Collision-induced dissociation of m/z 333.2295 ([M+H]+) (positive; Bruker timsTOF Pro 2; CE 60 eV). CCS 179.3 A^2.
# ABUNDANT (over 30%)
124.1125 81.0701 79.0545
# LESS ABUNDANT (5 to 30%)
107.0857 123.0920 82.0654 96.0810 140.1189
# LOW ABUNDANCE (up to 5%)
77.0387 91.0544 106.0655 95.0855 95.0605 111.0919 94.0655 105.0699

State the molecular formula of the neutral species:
C18H28N4O2
Which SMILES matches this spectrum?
Cc1nc(CC2CCCN(C(=O)C3CC4CCCCC4N3)C2)no1
Which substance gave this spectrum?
2-{3-[(5-methyl-1,2,4-oxadiazol-3-yl)methyl]piperidine-1-carbonyl}-octahydro-1H-indole
